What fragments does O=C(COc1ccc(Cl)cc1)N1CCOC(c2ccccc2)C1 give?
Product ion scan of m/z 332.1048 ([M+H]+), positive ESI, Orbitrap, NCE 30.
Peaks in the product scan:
INTENSE: 141.010	146.096	164.107	176.107	213.031
MODERATE: 72.044	91.054	104.062	105.069	117.069	129.069	162.091	205.109	332.105
